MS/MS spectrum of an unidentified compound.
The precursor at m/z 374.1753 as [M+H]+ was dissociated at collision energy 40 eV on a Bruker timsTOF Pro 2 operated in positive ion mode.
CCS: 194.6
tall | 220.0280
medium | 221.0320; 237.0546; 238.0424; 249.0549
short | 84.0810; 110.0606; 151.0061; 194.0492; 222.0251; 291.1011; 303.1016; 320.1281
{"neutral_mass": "373.1669", "fragments": "303.1016 C15H16ClN4O+; 249.0549 C11H10ClN4O+; 237.0546 C10H10ClN4O+; 220.0280 C10H7ClN3O+; 84.0810 C5H10N+", "formula": "C19H24ClN5O", "rdbe": "10", "smiles": "Cc1nc(C(=O)N2CCC(NCC3CC3)CC2)nn1-c1ccc(Cl)cc1", "name": "1-[1-(4-chlorophenyl)-5-methyl-1H-1,2,4-triazole-3-carbonyl]-N-(cyclopropylmethyl)piperidin-4-amine"}
